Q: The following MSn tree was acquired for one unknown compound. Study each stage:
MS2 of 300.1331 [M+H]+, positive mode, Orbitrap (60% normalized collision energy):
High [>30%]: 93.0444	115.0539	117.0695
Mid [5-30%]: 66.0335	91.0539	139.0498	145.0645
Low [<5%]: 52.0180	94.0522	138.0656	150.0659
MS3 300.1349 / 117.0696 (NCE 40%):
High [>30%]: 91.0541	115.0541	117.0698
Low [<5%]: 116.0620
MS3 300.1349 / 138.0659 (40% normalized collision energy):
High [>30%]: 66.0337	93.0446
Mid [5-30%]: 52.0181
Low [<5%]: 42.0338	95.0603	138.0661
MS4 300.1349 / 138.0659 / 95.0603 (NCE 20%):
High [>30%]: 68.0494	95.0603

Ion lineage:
C16H18N3O3+, minus C7H9N3O3 gives C9H9+
C16H18N3O3+, minus C10H10O2 gives C6H8N3O+, minus CHNO gives C5H7N2+
- Formula: C16H17N3O3
- Can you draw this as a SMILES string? Cc1cc(C(=O)NCC(Cc2ccccc2)C(=O)O)ncn1
- What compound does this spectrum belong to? 2-benzyl-3-[(6-methylpyrimidin-4-yl)formamido]propanoic acid
